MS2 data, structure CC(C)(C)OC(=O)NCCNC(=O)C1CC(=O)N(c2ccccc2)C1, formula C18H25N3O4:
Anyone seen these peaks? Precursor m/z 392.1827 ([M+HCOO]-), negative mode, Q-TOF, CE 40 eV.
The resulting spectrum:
MZ        abundance
82.0416   58
164.1180  32
165.1269  6
167.0462  100
